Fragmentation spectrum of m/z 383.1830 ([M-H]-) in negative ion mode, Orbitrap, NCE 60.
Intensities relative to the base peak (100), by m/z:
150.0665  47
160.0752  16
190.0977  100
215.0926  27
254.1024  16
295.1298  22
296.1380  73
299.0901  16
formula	C19H24N6O3
smiles	CCn1c(N2CCC(c3nc(C(C)C)no3)CC2)nc2cc(C(=O)O)cnc21
